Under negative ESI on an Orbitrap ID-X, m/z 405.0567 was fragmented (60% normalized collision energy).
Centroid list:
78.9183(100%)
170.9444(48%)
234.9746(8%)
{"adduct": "[M-H]-", "formula": "C17H19BrN4O3", "fragments": "170.9444 C6H4BrO-, 78.9183 Br-", "smiles": "CC(Oc1ccc(Br)cc1)C(=O)Nc1cnn(CC(=O)NC2CC2)c1"}
